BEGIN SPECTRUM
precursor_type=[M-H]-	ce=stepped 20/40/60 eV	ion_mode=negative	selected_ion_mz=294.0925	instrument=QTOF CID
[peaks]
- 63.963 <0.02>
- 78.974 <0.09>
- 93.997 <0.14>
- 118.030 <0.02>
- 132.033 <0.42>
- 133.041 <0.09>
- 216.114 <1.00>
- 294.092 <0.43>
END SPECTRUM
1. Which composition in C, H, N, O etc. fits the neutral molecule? C13H17N3O3S
2. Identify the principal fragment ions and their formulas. 216.114 C12H14N3O-, 133.041 C7H5N2O-, 132.033 C7H4N2O-, 93.997 CH4NO2S-, 78.974 HNO2S-
3. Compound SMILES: CS(=O)(=O)NC1CCCN(c2nc3ccccc3o2)C1
